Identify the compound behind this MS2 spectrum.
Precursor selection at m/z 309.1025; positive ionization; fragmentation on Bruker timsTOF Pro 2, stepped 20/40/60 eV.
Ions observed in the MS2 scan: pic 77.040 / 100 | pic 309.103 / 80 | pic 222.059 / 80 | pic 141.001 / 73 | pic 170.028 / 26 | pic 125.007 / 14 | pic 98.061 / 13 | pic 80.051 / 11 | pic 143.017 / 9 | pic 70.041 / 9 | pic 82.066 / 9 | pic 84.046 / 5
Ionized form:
[M+H]+
Which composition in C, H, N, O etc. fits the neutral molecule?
C13H16N4O3S
Any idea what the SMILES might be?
c1cccc(S(=O)(=O)N2CCC(O)(Cn3ccnn3)C2)c1
